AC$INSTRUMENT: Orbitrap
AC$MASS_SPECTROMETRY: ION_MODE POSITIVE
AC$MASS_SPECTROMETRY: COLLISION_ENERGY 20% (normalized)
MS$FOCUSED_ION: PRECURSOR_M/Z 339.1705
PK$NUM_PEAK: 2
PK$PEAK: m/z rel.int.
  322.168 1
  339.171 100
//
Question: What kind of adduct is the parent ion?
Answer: [M+H]+
Question: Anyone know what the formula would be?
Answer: C20H22N2O3
Question: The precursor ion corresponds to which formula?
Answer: C20H23N2O3+
Question: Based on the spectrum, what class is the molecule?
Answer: Organoheterocyclic compounds > Quinolizines
Question: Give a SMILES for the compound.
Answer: COc1ccc2c(c1)N1C(=O)CC34C=CC[N+]5([O-])CCC2C(CC3)C145
